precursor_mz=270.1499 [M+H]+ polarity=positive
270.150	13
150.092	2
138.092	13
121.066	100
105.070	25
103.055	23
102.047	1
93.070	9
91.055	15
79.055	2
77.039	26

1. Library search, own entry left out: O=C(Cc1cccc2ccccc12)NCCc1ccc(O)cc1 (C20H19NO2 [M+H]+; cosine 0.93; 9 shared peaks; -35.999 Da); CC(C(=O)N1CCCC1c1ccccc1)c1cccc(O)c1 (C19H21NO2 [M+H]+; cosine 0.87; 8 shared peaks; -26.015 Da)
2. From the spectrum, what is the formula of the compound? C17H19NO2
3. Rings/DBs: 9
4. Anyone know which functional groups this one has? amide, phenol, benzene ring
5. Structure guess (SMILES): Cc1ccc(CC(=O)NCCc2ccc(O)cc2)cc1
6. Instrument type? Bruker timsTOF Pro 2
7. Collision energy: stepped 20/40/60 eV
